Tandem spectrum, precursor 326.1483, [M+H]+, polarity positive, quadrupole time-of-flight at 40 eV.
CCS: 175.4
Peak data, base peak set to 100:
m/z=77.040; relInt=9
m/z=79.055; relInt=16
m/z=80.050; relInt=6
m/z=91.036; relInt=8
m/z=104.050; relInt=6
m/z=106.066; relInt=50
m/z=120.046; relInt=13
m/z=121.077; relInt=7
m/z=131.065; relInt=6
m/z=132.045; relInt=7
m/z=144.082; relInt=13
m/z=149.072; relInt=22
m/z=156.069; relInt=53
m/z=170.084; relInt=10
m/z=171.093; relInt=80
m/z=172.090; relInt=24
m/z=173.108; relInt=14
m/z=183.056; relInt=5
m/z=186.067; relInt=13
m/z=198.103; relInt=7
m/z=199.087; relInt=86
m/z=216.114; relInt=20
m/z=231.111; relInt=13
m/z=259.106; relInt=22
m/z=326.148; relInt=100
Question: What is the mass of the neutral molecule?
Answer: 325.1402
Question: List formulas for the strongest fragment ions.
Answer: 216.114 C12H14N3O+; 199.087 C12H11N2O+; 186.067 C10H8N3O+; 183.056 C11H7N2O+; 173.108 C11H13N2+; 91.036 C4H5F2+
Question: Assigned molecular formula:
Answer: C16H18F3N3O
Question: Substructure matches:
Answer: amide, pyridine, imidazole, trifluoromethyl
Question: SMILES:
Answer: Cc1c(C(=O)NC(C)(C)C(F)(F)F)ccc2cnc(C3CC3)n12
